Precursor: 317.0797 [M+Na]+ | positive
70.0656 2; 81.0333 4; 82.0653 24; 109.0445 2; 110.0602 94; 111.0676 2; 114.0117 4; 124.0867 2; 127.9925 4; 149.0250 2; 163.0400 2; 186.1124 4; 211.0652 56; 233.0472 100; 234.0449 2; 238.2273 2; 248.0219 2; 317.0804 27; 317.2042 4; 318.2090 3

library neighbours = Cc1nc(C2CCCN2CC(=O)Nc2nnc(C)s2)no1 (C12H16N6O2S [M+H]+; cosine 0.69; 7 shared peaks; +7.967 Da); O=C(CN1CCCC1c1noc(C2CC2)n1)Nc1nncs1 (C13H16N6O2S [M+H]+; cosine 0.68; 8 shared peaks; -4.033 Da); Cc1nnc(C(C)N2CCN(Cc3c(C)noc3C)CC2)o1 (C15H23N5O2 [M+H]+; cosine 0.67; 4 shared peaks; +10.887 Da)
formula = C11H14N6O2S
smiles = N(C(=O)CN1CCCC1c1noc(C)n1)c1nncs1
name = 2-[2-(5-methyl-1,2,4-oxadiazol-3-yl)pyrrolidin-1-yl]-N-(1,3,4-thiadiazol-2-yl)acetamide
instrument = Bruker timsTOF Pro 2
collision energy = stepped 20/40/60 eV
ccs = 252.3
